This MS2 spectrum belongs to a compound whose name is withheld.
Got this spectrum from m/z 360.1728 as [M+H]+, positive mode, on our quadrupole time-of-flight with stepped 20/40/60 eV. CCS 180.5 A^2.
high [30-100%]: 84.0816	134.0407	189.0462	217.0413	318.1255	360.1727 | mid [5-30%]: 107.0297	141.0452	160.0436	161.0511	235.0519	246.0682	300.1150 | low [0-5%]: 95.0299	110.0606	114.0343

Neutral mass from [M+H]+: 360.1728 - 1.0073 = 359.1655 Da.
At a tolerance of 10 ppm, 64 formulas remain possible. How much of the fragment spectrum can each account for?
C10H24F2N7O3P +2.5 ppm, 95%
C19H22FN3O3 +2.8 ppm, 100%
C11H21N9O5 -2.9 ppm, 94%
C19H22FN3O3 was retained as the molecular formula: +2.8 ppm, RDBE 10, best fragment agreement.
Product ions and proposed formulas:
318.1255 C16H17FN3O3+, loss of propene (C3H6)
300.1150 C16H15FN3O2+, loss of C3H8O
217.0413 C11H6FN2O2+, loss of C8H17NO
189.0462 C10H6FN2O+, loss of C9H17NO2
161.0511 C9H6FN2+, loss of C10H17NO3
160.0436 C9H5FN2+, loss of C10H18NO3
84.0816 C5H10N+, loss of C14H13FN2O3; tetrahydropyridinium (piperidine type)
Everything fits CC(C)OC1CCCN(C(=O)c2nn(-c3ccc(F)cc3)ccc2=O)C1, a C19H22FN3O3 molecule.
